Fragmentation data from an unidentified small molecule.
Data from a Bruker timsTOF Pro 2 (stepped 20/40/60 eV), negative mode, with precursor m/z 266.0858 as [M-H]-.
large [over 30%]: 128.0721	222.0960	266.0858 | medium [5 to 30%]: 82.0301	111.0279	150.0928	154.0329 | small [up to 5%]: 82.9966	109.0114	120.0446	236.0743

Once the [M-H]- adduct is accounted for, M = 266.0858 + 1.0073 = 267.0931 Da.
Neutral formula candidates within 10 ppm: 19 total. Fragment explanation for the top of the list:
C13H17NO3S +0.6 ppm, 99%
C10H18FNO4S -3.7 ppm, 98%
C7H18N5O2PS +4.5 ppm, 100%
C8H12F3N5O2 -4.6 ppm, 83%
C10H15F2NO5 +4.7 ppm, 86%
Fragment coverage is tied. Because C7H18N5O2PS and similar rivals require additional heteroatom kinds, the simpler C13H17NO3S is chosen (+0.6 ppm; RDBE 6).
So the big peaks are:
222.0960 C12H16NOS-, loss of carbon dioxide (CO2)
154.0329 C7H8NOS-, loss of C6H8O2
150.0928 C9H12NO-, loss of C4H4O2S
128.0721 C6H10NO2-, loss of C7H6OS
111.0279 C6H7S-, loss of C7H9NO3
82.9966 C4H3S-, loss of C9H13NO3
82.0301 C4H4NO-, loss of C9H12O2S
Substructure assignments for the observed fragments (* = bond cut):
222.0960 *C1(C)CCN(C(=O)CCc2cccs2)C1
154.0329 *N(*)C(=O)CCc1cccs1
128.0721 *N1CCC(C)(C(=O)O)C1
111.0279 *CCc1cccs1
Correct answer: CC1(C(=O)O)CCN(C(=O)CCc2cccs2)C1 with formula C13H17NO3S
